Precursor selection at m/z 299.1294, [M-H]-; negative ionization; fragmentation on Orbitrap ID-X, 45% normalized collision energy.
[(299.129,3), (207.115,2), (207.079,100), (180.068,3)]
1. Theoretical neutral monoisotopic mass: 300.1375
2. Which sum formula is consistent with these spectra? C19H16N4
3. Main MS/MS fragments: 207.079 C13H9N3-
4. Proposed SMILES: c1cncc(CNc2cccc(-c3nc4ccccc4[nH]3)c2)c1
